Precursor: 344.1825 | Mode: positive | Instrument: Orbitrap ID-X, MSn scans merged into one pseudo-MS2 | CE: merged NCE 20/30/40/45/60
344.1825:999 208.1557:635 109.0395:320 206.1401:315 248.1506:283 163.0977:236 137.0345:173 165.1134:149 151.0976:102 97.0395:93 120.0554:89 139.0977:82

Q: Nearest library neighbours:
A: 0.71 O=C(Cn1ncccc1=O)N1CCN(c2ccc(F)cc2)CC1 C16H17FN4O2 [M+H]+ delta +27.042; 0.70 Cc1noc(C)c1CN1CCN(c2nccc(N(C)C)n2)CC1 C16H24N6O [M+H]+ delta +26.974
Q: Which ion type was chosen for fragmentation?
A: [M+H]+
Q: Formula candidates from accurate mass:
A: C16H29N3OS2 (+0.1 ppm), C16H21N7O2 (-1.3 ppm), C21H23F2NO (+1.3 ppm), C9H26FN9S2 (+4.6 ppm); 20 CHNOPSFCl formulas within 5 ppm
Q: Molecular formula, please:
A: C16H21N7O2
Q: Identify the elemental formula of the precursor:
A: C16H22N7O2+
Q: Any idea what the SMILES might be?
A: CN(C)c1ccc(N2CCN(C(=O)COc3ncccn3)CC2)nn1
